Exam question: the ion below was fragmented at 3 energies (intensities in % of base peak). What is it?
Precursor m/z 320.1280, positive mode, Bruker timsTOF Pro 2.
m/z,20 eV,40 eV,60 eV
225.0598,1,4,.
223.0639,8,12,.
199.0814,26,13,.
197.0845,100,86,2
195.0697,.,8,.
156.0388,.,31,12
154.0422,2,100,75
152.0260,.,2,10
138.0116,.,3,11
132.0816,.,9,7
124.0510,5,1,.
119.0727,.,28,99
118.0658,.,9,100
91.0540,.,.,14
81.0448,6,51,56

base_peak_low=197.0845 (C10H14ClN2+); base_peak_high=118.0658 (C8H8N+)
Question: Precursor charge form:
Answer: [M+H]+
Question: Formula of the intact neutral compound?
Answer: C15H18ClN5O
Question: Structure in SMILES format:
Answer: c1(Cl)cccc(N2CCN(C(=O)NCc3cc[nH]n3)CC2)c1
Question: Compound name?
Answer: 4-(3-chlorophenyl)-N-[(1H-pyrazol-3-yl)methyl]piperazine-1-carboxamide
